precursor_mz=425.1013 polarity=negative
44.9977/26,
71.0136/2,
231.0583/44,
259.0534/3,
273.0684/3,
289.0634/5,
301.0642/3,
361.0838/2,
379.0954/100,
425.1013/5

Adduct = [M+HCOO]-
Candidate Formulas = C19H21ClO6 (+1.1 ppm), C15H22FO8P (-1.4 ppm), C9H19ClF2N6O6 (+2.2 ppm), C9H22ClFN6O5S (-3.7 ppm); 83 CHNOPSFCl formulas within 5 ppm
Formula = C19H21ClO6
Neutral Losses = CH2O2 (formic acid from the adduct) to 379.0954
Smiles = OCC1OC(c2ccc(Cl)c(Cc3ccc(O)cc3)c2)C(O)C(O)C1O
Instrument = Orbitrap ID-X
Collision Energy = merged NCE 15/20/60
